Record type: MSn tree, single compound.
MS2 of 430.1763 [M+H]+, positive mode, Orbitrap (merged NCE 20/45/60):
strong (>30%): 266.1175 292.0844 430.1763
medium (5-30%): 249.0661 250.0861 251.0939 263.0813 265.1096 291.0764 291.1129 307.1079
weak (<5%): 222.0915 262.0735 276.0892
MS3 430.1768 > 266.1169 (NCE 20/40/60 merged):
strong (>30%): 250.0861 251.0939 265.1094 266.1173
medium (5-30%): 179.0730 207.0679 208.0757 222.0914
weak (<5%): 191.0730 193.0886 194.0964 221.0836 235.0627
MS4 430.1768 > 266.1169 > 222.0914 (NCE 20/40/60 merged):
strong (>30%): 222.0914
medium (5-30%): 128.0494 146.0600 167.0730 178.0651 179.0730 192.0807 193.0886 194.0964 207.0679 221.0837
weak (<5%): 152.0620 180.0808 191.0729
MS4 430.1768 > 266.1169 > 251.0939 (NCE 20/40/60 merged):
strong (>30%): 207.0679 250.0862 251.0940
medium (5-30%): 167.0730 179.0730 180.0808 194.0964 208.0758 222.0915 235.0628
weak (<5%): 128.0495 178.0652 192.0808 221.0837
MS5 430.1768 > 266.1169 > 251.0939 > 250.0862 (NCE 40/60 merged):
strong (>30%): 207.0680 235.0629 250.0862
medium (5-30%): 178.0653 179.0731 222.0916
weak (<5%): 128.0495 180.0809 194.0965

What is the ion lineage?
C25H24N3O4+ -(C8H8N2O2)-> C17H16NO2+ -(C2H4O)-> C15H12NO+
C25H24N3O4+ -(C8H8N2O2)-> C17H16NO2+ -(CH3)-> C16H13NO2+ -(H)-> C16H12NO2+
Deduce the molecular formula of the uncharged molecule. C25H23N3O4. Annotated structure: COc1ccc(-c2cc(C(=O)NN=C(C)c3ccc(C)o3)c3ccccc3n2)c(OC)c1.
